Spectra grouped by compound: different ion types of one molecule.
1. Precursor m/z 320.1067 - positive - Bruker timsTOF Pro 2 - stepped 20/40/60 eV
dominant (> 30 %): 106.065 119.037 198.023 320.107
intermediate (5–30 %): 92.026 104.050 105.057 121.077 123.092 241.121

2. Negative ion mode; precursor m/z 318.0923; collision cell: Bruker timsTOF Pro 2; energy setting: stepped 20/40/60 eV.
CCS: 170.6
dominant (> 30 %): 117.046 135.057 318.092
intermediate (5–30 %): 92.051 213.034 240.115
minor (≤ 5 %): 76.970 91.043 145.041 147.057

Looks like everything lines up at 319.0994 from 320.1067 as [M+H]+; 319.0996 from 318.0923 as [M-H]- neutral.
1. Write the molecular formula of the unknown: C15H17N3O3S
2. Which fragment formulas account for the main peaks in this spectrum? from the [M+H]+ precursor, 198.023 C8H8NO3S+, 123.092 C7H11N2+, 119.037 C7H5NO+, 106.065 C7H8N+, 104.050 C7H6N+
3. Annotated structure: CS(=O)(=O)Nc1ccccc1C(=O)NCCc1ccccn1
4. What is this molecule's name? 2-methanesulfonamido-N-[2-(pyridin-2-yl)ethyl]benzamide
